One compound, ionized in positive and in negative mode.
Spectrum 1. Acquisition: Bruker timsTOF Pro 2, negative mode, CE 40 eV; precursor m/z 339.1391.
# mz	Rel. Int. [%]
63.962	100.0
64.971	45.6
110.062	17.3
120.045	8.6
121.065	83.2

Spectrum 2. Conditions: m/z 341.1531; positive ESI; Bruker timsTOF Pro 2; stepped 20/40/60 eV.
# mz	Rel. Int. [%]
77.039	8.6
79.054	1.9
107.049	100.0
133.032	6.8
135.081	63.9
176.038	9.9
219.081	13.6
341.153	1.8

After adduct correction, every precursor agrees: 340.1464 from 339.1391 as [M-H]-; 340.1458 from 341.1531 as [M+H]+.
FORMULA: C16H24N2O4S
FRAGMENTS: from the [M-H]- precursor, 121.065 C8H9O-; 110.062 C6H8NO-; 64.971 HO2S-; 63.962 O2S-
SMILES: CCOc1ccc(CN(C)C(=O)NCC2CCS(=O)(=O)C2)cc1
NAME: 3-[(1,1-dioxo-1lambda6-thiolan-3-yl)methyl]-1-[(4-ethoxyphenyl)methyl]-1-methylurea
